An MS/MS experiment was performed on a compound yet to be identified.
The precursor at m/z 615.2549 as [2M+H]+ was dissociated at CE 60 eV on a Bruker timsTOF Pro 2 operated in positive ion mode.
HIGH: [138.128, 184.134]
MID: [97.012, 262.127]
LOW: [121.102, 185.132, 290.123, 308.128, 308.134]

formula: C16H21NO3S
smiles: O=C(O)C1CCC2CCCCC2N1C(=O)Cc1ccsc1
